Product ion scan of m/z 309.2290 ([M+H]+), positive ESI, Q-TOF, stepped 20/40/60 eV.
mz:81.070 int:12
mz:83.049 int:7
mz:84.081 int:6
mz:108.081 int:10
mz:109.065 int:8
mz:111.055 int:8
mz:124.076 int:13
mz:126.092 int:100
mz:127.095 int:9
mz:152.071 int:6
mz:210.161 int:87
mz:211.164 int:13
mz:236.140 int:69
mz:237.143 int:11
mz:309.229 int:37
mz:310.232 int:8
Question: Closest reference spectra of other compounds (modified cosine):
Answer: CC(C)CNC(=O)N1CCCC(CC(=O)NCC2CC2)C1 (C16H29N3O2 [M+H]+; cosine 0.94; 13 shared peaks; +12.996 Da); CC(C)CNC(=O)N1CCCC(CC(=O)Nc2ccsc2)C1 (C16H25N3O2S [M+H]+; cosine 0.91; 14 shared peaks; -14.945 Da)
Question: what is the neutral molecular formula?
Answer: C16H28N4O2
Question: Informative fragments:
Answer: 84.081 = tetrahydropyridinium (piperidine type)
Question: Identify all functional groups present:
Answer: amide, nitrile, urea, piperidine
Question: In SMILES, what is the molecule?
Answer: CC(C)CNC(=O)N1CCCC(CC(=O)NCC(C)C#N)C1
